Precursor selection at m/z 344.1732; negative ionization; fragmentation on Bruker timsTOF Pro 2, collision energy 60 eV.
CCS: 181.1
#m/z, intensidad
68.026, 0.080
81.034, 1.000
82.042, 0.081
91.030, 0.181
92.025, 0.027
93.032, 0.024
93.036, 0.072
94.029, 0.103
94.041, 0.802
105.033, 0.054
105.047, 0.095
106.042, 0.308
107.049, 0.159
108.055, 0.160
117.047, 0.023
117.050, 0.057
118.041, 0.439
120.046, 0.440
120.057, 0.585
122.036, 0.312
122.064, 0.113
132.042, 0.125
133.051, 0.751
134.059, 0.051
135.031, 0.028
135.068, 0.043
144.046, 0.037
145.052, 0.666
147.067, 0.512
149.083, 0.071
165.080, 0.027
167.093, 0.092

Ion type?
[M-H]-
Elemental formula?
C17H23N5O3
Give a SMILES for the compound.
COc1ccccc1CNC(=O)CN1CC(OC)CC1c1ncn[nH]1
